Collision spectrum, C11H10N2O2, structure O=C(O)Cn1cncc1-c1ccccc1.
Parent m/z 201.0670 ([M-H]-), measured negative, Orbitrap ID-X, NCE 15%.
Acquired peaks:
{"ms2": [[143.061, 30], [155.061, 100], [157.076, 71], [201.066, 34]]}
